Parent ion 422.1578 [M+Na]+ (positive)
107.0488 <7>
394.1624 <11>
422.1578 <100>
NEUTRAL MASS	399.1682
CANDIDATE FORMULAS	C22H25NO6 (+1.0 ppm), C20H27F2NO3S (+1.5 ppm), C19H26FNO7 (-1.9 ppm), C18H24F3N5S (-4.7 ppm), C15H22FN7O5 (+4.8 ppm); 47 CHNOPSFCl formulas within 5 ppm
FORMULA	C22H25NO6
NEUTRAL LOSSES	CO (carbon monoxide) to 394.1624
DIAGNOSTIC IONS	107.0488 = hydroxybenzyl
NP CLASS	Alkaloids; Tyrosine alkaloids
NAME	colchicine
SMILES	COc1cc2c(c(OC)c1OC)-c1ccc(OC)c(=O)cc1C(NC(C)=O)CC2
INSTRUMENT	Orbitrap ID-X
COLLISION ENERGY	NCE 20
